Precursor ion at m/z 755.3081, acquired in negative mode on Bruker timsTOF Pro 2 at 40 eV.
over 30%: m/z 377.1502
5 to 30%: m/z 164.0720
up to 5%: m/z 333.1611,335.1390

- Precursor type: [2M-H]-
- What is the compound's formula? C22H22N2O4
- Identify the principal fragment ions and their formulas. 377.1502 C22H21N2O4-; 164.0720 C9H10NO2-
- Predicted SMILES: CC(=O)N1C=Cc2ccccc2C1CC(=O)NC(Cc1ccccc1)C(=O)O
